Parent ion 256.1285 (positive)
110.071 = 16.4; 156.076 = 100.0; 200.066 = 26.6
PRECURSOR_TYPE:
[M+H]+
Monoisotopic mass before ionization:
255.1219
Candidate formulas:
C6H18ClN7O2 (+0.7 ppm), C11H17N3O4 (-2.7 ppm), C11H20ClF2NO (+4.2 ppm), C11H23ClFNS (-4.5 ppm), C10H20F2NO2P (+4.9 ppm); 7 CHNOPSFCl formulas within 5 ppm
Molecular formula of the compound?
C11H17N3O4
What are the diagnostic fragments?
110.071 = histidine immonium
Which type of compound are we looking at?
Carboxylic acids and derivatives / Amino acids, peptides, and analogues
Molecular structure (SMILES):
CC(C)(C)OC(=O)NC(Cc1cnc[nH]1)C(=O)O
Annotated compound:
Boc-His-OH
Which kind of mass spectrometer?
Orbitrap ID-X
Energy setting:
20% (normalized)
